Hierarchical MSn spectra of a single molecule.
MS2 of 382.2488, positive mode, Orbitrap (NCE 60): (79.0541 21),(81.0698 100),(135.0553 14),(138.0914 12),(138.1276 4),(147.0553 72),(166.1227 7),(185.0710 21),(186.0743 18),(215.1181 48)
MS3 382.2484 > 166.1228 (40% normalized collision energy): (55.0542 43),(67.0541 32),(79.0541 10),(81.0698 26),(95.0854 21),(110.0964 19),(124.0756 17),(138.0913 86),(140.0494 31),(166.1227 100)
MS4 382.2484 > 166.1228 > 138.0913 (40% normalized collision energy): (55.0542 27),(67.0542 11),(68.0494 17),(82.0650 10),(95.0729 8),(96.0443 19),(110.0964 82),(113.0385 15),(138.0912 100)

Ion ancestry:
C23H32N3O2+ -(C13H16N2O)-> C10H16NO+ -(C2H4)-> C8H12NO+
1. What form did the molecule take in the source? [M+H]+
2. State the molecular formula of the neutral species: C23H31N3O2
3. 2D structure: CC1(C2CC2)CCN(C(=O)C(=O)Nc2ccc(N3CC4CCC3C4)cc2)CC1
